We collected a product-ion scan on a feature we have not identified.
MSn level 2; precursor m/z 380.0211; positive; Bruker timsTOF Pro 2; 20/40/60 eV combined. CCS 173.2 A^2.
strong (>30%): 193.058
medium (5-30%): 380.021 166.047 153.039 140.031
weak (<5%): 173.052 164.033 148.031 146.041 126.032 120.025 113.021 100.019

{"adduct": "[M+H]+", "neutral_mass": "379.0132", "fragments": "193.058 C10H7F2N2+", "formula": "C16H12BrF2N3O", "rdbe": "11", "groups": "benzene ring; pyridine; pyrazole; aryl fluoride; aryl bromide", "smiles": "Cc1cc(Br)cn(Cc2ccn(-c3c(F)cccc3F)n2)c1=O"}
